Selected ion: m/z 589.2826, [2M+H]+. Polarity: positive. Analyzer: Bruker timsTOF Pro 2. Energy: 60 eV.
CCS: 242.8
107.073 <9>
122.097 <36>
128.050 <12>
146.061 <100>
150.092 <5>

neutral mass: 294.1368
formula: C18H18N2O2
precursor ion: C36H37N4O4+
name: N-methyl-N-(4-methylphenyl)-2-oxo-1,2,3,4-tetrahydroquinoline-4-carboxamide
smiles: Cc1ccc(N(C)C(=O)C2CC(=O)Nc3ccccc32)cc1
